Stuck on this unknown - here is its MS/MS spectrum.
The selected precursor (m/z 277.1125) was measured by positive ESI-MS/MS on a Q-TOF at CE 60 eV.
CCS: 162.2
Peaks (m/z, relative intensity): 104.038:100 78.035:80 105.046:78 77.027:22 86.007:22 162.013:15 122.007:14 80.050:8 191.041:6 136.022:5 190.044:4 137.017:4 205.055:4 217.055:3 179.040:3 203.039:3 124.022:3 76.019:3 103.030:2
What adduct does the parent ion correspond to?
[M+H]+
Based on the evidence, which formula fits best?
C13H16N4OS
Translate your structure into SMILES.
CCC1CN(c2nnc(-c3ccccn3)s2)CCO1
State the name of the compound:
2-ethyl-4-[5-(pyridin-2-yl)-1,3,4-thiadiazol-2-yl]morpholine
